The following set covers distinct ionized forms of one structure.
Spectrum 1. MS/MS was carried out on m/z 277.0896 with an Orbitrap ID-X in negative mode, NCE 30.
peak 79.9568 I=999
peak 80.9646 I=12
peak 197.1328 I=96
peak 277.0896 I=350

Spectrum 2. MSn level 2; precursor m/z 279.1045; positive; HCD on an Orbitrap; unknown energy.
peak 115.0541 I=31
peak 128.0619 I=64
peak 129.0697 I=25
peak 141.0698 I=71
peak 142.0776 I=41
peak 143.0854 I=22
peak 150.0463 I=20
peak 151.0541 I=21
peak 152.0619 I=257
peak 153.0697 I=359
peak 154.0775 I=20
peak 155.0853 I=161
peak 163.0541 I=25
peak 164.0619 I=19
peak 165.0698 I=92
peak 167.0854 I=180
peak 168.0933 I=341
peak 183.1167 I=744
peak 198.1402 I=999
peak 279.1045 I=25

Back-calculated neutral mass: 278.0969 from 277.0896 as [M-H]-, 278.0972 from 279.1045 as [M+H]+.
Question: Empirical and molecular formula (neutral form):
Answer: C15H18O3S
Question: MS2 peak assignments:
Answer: from the [M+H]+ precursor, 198.1402 C15H18+; 183.1167 C14H15+; 155.0853 C12H11+; 153.0697 C12H9+; 152.0619 C12H8+
Question: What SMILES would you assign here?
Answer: Cc1cc(S(=O)(=O)O)c2c(C)ccc(C(C)C)cc1-2
Question: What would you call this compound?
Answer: Gualenic acid
